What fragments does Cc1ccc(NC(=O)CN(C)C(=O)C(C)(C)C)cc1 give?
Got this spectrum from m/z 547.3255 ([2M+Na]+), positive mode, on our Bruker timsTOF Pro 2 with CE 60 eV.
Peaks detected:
118.066 25 C8H8N+
125.057 11
140.047 3 C8H7NNa+
174.128 18
174.134 5
285.158 100 C15H22N2NaO2+
CCS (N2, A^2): 235.8
